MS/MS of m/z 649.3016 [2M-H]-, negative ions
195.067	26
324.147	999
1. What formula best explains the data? C17H19N5O2
2. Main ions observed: 324.147 C17H18N5O2-
3. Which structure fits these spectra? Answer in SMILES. CCC(C)C(Nc1cc(-c2ccccc2)nc2ncnn12)C(=O)O
4. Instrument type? Bruker timsTOF Pro 2
5. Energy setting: 20 eV
6. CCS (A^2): 250.5
